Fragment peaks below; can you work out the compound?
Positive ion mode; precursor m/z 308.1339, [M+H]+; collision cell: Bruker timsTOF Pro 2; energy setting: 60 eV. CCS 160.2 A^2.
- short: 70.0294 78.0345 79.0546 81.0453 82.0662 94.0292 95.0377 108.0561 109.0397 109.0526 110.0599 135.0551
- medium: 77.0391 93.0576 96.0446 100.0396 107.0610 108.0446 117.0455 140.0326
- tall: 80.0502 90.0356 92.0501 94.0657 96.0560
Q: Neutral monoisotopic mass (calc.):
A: 307.1256
Q: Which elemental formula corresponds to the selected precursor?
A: C11H17F3N5O2+
Q: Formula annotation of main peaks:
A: 140.0326 C4H5F3NO+; 117.0455 C4H6FN2O+; 108.0446 C6H6NO+; 100.0396 C4H6NO2+; 96.0560 C4H6N3+; 96.0446 C5H6NO+; 94.0657 C6H8N+; 70.0294 C3H4NO+
Q: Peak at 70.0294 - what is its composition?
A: C3H4NO+
Q: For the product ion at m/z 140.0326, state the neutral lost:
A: C7H12N4O
Q: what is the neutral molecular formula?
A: C11H16F3N5O2
Q: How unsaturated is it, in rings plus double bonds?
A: 5
Q: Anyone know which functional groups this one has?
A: methoxy, urea, pyrrolidine, trifluoromethyl
Q: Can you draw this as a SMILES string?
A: COC1CN(C(=O)N(C)CC(F)(F)F)CC1c1c[nH]nn1
